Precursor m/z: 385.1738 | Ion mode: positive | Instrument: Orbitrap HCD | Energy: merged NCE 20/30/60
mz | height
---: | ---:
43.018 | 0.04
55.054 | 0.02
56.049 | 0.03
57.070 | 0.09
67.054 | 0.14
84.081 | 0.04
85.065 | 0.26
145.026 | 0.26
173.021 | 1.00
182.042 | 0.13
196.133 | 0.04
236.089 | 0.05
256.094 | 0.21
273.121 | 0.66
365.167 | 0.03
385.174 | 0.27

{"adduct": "[M+H]+", "formula": "C19H23F3N2O3", "smiles": "O=C(NC1CCN(C(=O)c2ccccc2C(F)(F)F)CC1)C1CCOCC1"}
